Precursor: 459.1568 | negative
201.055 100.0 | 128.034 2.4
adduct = [M-H]-
formula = C26H24N2O6
fragments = 201.055 C12H9O3-
rdbe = 16
class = Organic acids and derivatives > Carboxylic acids and derivatives
name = EiM07-17155
smiles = CC(Oc1ccc2c3c(c(=O)oc2c1)CCC3)C(=O)NC(Cc1c[nH]c2ccccc12)C(=O)O
instrument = Orbitrap ID-X
collision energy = NCE 30%
